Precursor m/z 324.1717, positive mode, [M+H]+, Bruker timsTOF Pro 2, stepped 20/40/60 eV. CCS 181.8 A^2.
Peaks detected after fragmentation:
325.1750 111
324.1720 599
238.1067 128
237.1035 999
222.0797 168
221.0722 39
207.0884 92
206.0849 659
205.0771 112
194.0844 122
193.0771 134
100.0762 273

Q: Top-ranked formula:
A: C19H21N3O2
Q: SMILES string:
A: COc1ccc(-n2c(CN3CCOCC3)nc3ccccc32)cc1
